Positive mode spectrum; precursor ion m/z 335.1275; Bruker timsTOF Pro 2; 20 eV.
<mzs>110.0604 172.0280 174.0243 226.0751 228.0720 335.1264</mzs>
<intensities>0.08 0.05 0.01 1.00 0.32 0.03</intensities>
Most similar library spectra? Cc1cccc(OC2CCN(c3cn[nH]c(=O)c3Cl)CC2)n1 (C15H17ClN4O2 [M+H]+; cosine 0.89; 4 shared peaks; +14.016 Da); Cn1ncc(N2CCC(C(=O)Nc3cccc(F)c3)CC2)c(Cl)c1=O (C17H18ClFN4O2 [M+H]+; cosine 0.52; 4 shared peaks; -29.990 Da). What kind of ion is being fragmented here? [M+H]+. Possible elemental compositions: C16H19ClN4O2 (+1.7 ppm), C15H19N4O3P (+2.2 ppm), C13H23Cl2F3N2 (+3.5 ppm); 76 CHNOPSFCl formulas within 10 ppm. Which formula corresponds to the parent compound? C16H19ClN4O2. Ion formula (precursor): C16H20ClN4O2+. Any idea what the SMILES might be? Cc1cccc(OC2CCN(c3cnn(C)c(=O)c3Cl)CC2)n1.
